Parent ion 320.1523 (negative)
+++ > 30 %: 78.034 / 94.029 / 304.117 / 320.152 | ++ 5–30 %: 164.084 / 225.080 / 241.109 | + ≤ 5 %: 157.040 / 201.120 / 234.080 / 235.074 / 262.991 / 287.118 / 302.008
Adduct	[M-H]-
Neutral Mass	321.1590
Candidate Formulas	C12H24ClF4N3 (+0.3 ppm), C15H20FN5O2 (-1.6 ppm), C18H19N5O (+1.9 ppm), C13H19F4N5 (+6.0 ppm), C9H22F3N5O4 (-8.8 ppm); 26 CHNOPSFCl formulas within 10 ppm
Formula	C18H19N5O
Groups	amide, pyridine, pyrazole
Smiles	n1ccccc1-n1nc(C(C)(C)C)cc1NC(=O)c1cccnc1
Instrument	Bruker timsTOF Pro 2
Collision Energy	40 eV
Ccs	185.6
